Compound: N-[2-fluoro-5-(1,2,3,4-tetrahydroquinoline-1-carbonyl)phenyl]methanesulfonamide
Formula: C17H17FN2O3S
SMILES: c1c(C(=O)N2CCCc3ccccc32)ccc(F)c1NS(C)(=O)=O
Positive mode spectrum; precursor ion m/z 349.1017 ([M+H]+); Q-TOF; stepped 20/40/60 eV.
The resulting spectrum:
349.1025/1.00;216.0131/0.71;137.0275/0.68;269.1091/0.32;109.0326/0.31;241.0778/0.09;132.0446/0.06;126.0352/0.05;254.0984/0.05;218.0104/0.04;82.0216/0.03;213.0827/0.03;188.0179/0.03;160.0759/0.03;132.0811/0.03;226.0656/0.02
